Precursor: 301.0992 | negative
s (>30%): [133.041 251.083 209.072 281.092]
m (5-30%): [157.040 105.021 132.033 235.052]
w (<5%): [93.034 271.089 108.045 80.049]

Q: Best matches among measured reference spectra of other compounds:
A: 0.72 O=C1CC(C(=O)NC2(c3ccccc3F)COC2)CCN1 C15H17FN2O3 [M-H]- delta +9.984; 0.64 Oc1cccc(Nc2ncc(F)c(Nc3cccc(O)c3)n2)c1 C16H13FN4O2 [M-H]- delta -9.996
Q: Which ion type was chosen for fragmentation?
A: [M-H]-
Q: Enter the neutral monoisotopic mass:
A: 302.1067
Q: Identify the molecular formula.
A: C16H15FN2O3
Q: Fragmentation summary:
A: 251.083 C15H11N2O2-; 209.072 C13H9N2O-; 133.041 C7H5N2O-
Q: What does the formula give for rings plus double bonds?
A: 10
Q: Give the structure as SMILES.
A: Cn1ccc(C(=O)NC2(c3ccccc3F)COC2)cc1=O
Q: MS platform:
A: Bruker timsTOF Pro 2
Q: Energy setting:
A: stepped 20/40/60 eV
Q: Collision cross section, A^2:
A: 193.4
